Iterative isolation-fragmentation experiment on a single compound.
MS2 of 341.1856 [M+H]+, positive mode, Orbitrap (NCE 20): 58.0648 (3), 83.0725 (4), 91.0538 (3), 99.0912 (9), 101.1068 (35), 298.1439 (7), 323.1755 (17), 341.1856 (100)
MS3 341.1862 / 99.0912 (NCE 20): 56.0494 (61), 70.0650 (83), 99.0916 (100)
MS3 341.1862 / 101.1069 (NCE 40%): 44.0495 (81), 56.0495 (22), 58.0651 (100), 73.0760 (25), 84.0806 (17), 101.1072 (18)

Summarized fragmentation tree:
C20H25N2O3+, minus C15H14O3 gives C5H11N2+
C20H25N2O3+, minus C15H12O3 gives C5H13N2+
formula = C20H24N2O3
smiles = O=C(COc1ccc(OCc2ccccc2)cc1)N1CCCNCC1
